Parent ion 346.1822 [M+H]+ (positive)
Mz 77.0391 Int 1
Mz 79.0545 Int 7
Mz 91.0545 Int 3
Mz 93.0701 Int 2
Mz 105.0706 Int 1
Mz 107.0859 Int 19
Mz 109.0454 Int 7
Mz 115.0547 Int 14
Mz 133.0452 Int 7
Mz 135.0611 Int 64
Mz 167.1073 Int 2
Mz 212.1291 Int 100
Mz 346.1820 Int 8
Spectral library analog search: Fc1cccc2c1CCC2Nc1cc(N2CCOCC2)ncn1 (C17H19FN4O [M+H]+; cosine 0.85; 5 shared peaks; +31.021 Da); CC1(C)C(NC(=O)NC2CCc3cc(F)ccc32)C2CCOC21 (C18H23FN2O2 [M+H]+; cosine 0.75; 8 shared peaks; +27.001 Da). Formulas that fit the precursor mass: C20H24FNO3 (+2.6 ppm), C11H28ClN5O5 (-8.6 ppm), C10H28FN7OS2 (-9.1 ppm), C18H23F4NO (+9.7 ppm); 41 CHNOPSFCl formulas within 10 ppm. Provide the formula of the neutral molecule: C20H24FNO3. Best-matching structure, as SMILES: COC(=O)C12CCC(C(=O)NC3CCc4ccc(F)cc43)(CC1)CC2. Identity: methyl 4-[(6-fluoro-2,3-dihydro-1H-inden-1-yl)carbamoyl]bicyclo[2.2.2]octane-1-carboxylate. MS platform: Bruker timsTOF Pro 2. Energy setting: stepped 20/40/60 eV. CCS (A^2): 187.7.
